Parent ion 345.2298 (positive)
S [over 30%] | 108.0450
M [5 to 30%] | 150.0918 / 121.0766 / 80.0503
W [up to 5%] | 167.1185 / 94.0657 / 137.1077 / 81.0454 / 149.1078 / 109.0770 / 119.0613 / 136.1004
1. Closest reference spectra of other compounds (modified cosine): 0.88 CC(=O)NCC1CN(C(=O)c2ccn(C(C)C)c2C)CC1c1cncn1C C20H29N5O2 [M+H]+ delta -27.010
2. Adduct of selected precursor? [M+H]+
3. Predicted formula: C19H28N4O2
4. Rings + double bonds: 8
5. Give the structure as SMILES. CCn1nccc1C1OCCC1CNC(=O)c1ccn(C(C)C)c1C
6. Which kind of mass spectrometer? Bruker timsTOF Pro 2
7. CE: 60 eV
8. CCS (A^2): 183.9
